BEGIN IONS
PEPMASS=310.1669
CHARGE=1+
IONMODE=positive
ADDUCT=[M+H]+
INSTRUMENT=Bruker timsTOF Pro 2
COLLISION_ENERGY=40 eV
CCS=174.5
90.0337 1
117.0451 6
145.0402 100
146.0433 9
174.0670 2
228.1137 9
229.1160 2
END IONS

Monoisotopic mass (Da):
309.1590
Formula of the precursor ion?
C17H20N5O+
What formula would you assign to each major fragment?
228.1137 C13H14N3O+; 145.0402 C8H5N2O+; 117.0451 C7H5N2+
Deduce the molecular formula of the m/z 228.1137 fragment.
C13H14N3O+
Precursor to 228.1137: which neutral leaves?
C4H6N2
Chemical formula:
C17H19N5O
DBE:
11
What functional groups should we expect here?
amide; pyridine; piperidine; imidazole
Inferred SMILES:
Cc1nccn1C1CCCN(C(=O)c2cn3ccccc3n2)C1
